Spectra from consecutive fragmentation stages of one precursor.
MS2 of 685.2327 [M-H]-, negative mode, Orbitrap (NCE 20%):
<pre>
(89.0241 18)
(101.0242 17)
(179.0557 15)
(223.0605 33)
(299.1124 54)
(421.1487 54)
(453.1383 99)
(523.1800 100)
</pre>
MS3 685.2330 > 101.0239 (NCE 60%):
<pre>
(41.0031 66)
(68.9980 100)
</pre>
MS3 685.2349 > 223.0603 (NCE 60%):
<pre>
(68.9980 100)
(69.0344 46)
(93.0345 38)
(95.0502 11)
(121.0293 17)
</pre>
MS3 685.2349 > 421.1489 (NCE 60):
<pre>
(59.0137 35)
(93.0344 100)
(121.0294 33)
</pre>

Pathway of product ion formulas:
C31H41O17- -(C27H36O14)-> C4H5O3-
C31H41O17- -(C20H30O12)-> C11H11O5-
C31H41O17- -(C10H16O8)-> C21H25O9-
What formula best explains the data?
C31H42O17
Proposed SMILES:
CC=C1C(OC2OC(CO)C(O)C(O)C2O)OC=C(C(=O)OC)C1CC(=O)OCC1OC(OCCc2ccc(O)cc2)C(O)C(O)C1O
Which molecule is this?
Nuezhenide
